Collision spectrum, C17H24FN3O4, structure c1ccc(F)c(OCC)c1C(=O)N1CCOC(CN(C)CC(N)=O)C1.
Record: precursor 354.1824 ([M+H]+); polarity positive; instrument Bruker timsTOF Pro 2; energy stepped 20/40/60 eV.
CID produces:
mz_values = [83.029,91.054,109.045,111.024,111.060,127.087,139.020,139.056,149.040,167.051,266.119,309.161,354.183];
intensity_values = [11,5,4,9,3,10,78,29,7,29,5,19,100];
annotation = ["C5H4F+","C7H7+","C7H6F+","C6H4FO+","C7H8F+","C6H11N2O+","C7H4FO2+","C8H8FO+","C9H6FO+","C9H8FO2+","C14H17FNO3+","C16H22FN2O3+","C17H25FN3O4+"]
CCS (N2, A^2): 177.2
